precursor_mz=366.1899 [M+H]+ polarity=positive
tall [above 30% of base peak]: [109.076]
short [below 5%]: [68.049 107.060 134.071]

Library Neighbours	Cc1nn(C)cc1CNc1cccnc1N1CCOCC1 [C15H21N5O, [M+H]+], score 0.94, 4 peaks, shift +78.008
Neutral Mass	365.1827
Formula	C18H22F3N5
Rdbe	9
Name	2-{1-[(1,3-dimethyl-1H-pyrazol-4-yl)methyl]-octahydropyrrolo[3,4-b]pyrrol-5-yl}-5-(trifluoromethyl)pyridine
Smiles	Cc1nn(C)cc1CN1CCC2CN(c3ccc(C(F)(F)F)cn3)CC21
Instrument	Orbitrap ID-X
Collision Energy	NCE 60%
